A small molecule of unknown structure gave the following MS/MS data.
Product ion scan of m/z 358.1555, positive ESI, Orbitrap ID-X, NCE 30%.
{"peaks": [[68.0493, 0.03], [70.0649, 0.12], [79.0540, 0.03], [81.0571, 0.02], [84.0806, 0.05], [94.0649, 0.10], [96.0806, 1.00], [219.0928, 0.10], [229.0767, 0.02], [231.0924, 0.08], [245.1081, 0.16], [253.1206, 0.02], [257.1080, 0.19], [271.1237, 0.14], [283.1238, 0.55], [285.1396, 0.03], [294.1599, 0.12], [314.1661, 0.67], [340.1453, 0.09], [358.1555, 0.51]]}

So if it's [M+H]+, the molecule itself is 358.1555 - 1.0073 = 357.1482 Da.
Candidate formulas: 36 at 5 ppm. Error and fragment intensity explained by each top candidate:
C11H24FN5O5S 0.0 ppm, 97%
C9H18F3N9O3 -0.7 ppm, 100%
C12H28N3O5PS -1.4 ppm, 96%
C19H20FN3O3 -1.8 ppm, 100%
C10H22F2N7O3P -2.1 ppm, 99%
Coverage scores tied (C19H20FN3O3, C9H18F3N9O3); formula set to C19H20FN3O3 (-1.8 ppm, RDBE 11).
Explained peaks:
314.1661 C18H21FN3O+, loss of carbon dioxide (CO2)
294.1599 C18H20N3O+, loss of CHFO2
283.1238 C17H16FN2O+, loss of C2H5NO2
271.1237 C16H16FN2O+, loss of C3H5NO2
257.1080 C15H14FN2O+, loss of C4H7NO2
245.1081 C14H14FN2O+, loss of C5H7NO2
96.0806 C6H10N+, loss of C13H11FN2O3
Substructures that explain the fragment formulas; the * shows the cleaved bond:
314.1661 *c1cn(C2CC2)c2cc(N3CC4CC3CN4C)c(F)cc2c1=O
294.1599 *c1cc2c(=O)c(*)cn(C3CC3)c2cc1N1CC2CC1CN2C
96.0806 *CC1CC(*)CN1C
The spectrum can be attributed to Danofloxacin, C19H20FN3O3, CN1CC2CC1CN2c1cc2c(cc1F)c(=O)c(C(=O)O)cn2C1CC1.
